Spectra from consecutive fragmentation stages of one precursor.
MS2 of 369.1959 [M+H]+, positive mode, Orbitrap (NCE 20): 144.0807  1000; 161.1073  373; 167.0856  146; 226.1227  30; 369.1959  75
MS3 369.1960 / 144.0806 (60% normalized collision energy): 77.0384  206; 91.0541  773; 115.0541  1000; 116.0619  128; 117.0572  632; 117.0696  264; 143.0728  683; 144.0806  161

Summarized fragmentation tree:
C25H25N2O+, minus C15H15NO gives C10H10N+
formula	C25H24N2O
class	Benzene and substituted derivatives / Diphenylmethanes
smiles	O=C(CC(c1ccccc1)c1ccccc1)NCCc1c[nH]c2ccccc12
